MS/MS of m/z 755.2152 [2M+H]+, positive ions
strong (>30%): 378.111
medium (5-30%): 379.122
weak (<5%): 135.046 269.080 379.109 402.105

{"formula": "C17H19N3O5S", "precursor_ion": "C34H39N6O10S2+", "instrument": "Bruker timsTOF Pro 2", "collision_energy": "20 eV", "ccs": "253.9"}
